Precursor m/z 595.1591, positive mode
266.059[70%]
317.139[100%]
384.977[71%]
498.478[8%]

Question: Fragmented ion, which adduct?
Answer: [2M+H]+
Question: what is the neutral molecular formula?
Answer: C14H16ClNO4
Question: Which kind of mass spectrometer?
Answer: Bruker timsTOF Pro 2
Question: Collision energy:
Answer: 20 eV
Question: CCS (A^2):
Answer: 235.1
